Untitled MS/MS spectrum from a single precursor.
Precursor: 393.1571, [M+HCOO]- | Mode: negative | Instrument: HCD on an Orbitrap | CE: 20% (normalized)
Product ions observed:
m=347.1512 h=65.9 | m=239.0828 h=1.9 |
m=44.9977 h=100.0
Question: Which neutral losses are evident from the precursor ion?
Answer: CH2O2 (formic acid from the adduct) to 347.1512
Question: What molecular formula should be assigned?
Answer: C20H20N4O2
Question: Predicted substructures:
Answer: amide; benzene ring; pyridine; pyrazole
Question: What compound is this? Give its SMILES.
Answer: c1(Oc2ccc(C(=O)NC3CC(Cn4cccn4)C3)cc2)cccnc1
